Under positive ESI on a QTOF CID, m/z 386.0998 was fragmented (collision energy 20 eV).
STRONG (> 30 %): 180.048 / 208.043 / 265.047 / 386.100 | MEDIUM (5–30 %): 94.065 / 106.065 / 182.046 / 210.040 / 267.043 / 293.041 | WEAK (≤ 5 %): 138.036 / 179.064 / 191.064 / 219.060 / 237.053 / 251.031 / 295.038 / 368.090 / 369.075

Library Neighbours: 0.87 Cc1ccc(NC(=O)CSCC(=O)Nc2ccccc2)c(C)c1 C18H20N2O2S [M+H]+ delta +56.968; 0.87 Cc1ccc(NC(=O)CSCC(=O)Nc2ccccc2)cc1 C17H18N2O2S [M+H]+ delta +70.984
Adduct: [M+H]+
Candidate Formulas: C19H19N3O2S2 (+1.7 ppm), C27H12FNO (+5.8 ppm), C12H19F3N5O2PS (-6.2 ppm), C13H15F4N3O6 (+7.3 ppm); 153 CHNOPSFCl formulas within 10 ppm
Formula: C19H19N3O2S2
Neutral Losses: H3N (ammonia) to 369.075
Smiles: O=C(CSCc1nc2sc3c(c2c(=O)[nH]1)CCCC3)Nc1ccccc1
